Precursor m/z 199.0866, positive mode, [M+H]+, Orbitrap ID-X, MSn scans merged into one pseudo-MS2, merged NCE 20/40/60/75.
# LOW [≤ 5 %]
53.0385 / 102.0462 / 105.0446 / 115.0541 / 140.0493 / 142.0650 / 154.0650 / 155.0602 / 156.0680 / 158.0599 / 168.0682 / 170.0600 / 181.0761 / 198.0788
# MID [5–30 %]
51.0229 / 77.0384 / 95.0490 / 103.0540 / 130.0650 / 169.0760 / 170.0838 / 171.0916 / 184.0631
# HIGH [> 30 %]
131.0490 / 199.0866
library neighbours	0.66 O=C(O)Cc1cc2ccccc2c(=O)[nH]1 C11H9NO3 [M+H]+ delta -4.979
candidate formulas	C12H10N2O (+0.1 ppm), C4H12ClFN6 (-1.4 ppm)
formula	C12H10N2O
neutral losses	CO (carbon monoxide) to 171.0916
class	Alkaloids and derivatives / Harmala alkaloids
np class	Alkaloids / Tryptophan alkaloids
smiles	Cc1[nH]ccc2c1[nH]c1cc(=O)ccc12
name	Harmol
reported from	Peganum harmala, Passiflora incarnata, Passiflora sexflora, Passiflora macrophylla and 5 more
